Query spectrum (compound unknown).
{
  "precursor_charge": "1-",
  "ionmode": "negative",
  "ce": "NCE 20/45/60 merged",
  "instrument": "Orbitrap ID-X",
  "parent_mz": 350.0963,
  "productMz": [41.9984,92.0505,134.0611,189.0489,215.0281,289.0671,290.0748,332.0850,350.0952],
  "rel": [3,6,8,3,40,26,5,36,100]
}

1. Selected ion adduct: [M-H]-
2. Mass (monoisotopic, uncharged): 351.1041
3. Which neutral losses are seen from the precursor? H2O (water) to 332.0850
4. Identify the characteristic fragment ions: 41.9984 = cyanate
5. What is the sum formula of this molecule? C19H17N3O2S
6. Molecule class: Benzenoids > Benzene and substituted derivatives > Anilides
7. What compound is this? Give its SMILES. CC(=O)Nc1ccc(C(=O)Nc2cc(-c3cccs3)ccc2N)cc1
